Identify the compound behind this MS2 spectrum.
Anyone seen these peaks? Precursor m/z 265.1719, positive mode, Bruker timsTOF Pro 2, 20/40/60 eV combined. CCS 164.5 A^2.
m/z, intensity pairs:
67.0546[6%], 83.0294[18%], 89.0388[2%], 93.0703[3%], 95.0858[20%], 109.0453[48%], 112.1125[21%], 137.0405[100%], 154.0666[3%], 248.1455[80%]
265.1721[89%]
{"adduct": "[M+H]+", "neutral_mass": "264.1638", "precursor_ion": "C15H22FN2O+", "fragments": "248.1455 C15H19FNO+, 137.0405 C8H6FO+, 109.0453 C7H6F+", "neutral_losses": "H3N (ammonia) to 248.1455", "diagnostic_ions": "109.0453 = fluorobenzyl", "formula": "C15H21FN2O", "rdbe": "6", "groups": "amide; primary amine; benzene ring; piperidine; aryl fluoride", "smiles": "Cc1ccc(F)c(C(=O)N2CCCC(C)C2CN)c1"}
